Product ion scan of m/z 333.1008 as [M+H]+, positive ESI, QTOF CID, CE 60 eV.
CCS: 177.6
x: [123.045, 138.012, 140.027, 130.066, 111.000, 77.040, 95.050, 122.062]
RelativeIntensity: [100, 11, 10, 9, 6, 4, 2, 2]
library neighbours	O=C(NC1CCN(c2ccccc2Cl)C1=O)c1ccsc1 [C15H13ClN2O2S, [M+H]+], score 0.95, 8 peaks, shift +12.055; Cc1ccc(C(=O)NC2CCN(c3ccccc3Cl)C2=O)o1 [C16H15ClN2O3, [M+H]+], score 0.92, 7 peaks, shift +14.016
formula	C17H17ClN2O3
fragments	140.027 C7H7ClN+; 138.012 C7H5ClN+; 130.066 C9H8N+; 123.045 C7H7O2+; 111.000 C6H4Cl+
diagnostic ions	77.040 = phenyl
smiles	o1c(C)cc(C)c1C(=O)NC1CCN(c2ccccc2Cl)C1=O
